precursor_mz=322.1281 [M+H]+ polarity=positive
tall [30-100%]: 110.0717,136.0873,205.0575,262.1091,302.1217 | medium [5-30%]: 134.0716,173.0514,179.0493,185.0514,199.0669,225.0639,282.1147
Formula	C15H14F3N5
Precursor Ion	C15H15F3N5+
Smiles	c12nc(C)nn1CC(Nc1ccc(C(F)(F)F)c(C#N)c1)CC2
Instrument	Bruker timsTOF Pro 2
Collision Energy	40 eV
Ccs	173.1
